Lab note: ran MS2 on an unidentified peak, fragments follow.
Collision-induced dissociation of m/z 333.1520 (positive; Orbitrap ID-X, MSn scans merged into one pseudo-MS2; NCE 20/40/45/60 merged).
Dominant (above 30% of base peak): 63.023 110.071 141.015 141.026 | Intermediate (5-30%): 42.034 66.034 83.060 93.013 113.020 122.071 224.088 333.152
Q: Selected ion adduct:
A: [M+H]+
Q: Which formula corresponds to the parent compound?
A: C17H18F2N4O
Q: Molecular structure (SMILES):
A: Cc1cc(NC2CCN(C(=O)c3c(F)cccc3F)CC2)ncn1
